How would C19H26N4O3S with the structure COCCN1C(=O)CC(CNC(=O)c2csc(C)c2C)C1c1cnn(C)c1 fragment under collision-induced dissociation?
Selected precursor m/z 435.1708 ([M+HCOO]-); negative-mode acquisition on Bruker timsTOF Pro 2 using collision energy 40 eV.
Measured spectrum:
96.0037 2 C5H4S-
111.0276 100 C6H7S-
121.0764 11 C7H9N2-
154.0339 6 C7H8NOS-
222.1245 34 C11H16N3O2-
234.1239 7 C12H16N3O2-
277.1319 4 C13H17N4O3-
357.1385 5 C18H21N4O2S-
389.1652 69 C19H25N4O3S-
CCS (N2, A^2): 201.6
